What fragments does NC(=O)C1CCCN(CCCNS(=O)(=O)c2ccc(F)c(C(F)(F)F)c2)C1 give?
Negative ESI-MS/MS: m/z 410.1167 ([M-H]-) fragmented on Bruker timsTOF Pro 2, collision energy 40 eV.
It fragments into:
410.118=999; 390.112=549; 127.087=325; 241.992=267; 299.049=263; 226.980=192; 250.016=140; 208.989=137
CCS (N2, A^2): 187.1
